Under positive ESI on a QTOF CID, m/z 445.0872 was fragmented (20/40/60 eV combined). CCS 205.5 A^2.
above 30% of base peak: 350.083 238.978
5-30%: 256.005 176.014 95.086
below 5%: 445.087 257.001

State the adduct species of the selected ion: [M+H]+
Monoisotopic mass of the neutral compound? 444.0790
Which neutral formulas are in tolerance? C18H22Cl2N4O3S (+2.2 ppm), C21H17F5O3S (-4.4 ppm), C19H17ClN6O3S (+6.3 ppm), C16H13ClF4N8O (-8.5 ppm); 362 CHNOPSFCl formulas within 10 ppm
Proposed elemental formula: C18H22Cl2N4O3S
The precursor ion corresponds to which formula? C18H23Cl2N4O3S+
Fragment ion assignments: 350.083 C17H18Cl2N3O+, 256.005 C10H8Cl2N3O+, 95.086 C7H11+
What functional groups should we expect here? amide; sulfonamide; benzene ring; pyrazole; aryl chloride
Identify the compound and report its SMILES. S(C)(=O)(=O)NC1(CNC(=O)c2ccn(-c3ccc(Cl)c(Cl)c3)n2)CCCCC1
